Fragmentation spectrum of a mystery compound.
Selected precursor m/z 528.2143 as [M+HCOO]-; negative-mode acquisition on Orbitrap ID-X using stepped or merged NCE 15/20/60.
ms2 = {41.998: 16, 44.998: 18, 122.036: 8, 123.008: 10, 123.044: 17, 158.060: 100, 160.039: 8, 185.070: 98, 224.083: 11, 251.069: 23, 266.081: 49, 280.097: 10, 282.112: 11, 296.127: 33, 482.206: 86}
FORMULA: C29H29N3O4
SMILES: COc1ccc(C2C(C(=O)NCCc3c[nH]c4ccccc34)c3ccccc3C(=O)N2C)cc1OC
